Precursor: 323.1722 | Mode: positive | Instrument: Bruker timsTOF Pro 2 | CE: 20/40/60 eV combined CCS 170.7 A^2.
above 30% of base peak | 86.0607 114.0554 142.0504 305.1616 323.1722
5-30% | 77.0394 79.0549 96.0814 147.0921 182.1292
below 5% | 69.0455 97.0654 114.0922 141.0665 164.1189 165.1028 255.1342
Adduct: [M+H]+
Q: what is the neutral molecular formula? C15H22N4O4
Write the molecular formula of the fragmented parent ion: C15H23N4O4+
Peak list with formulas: 305.1616 C15H21N4O3+; 182.1292 C9H16N3O+; 147.0921 C9H11N2+; 142.0504 C6H8NO3+; 114.0554 C5H8NO2+; 86.0607 C4H8NO+; 79.0549 C6H7+; 77.0394 C6H5+
Losses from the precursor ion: H2O (water) to 305.1616
Total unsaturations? 7
Structure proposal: O=C(CN1CCOCC1=O)NC1CC(Cn2cccn2)CC1O
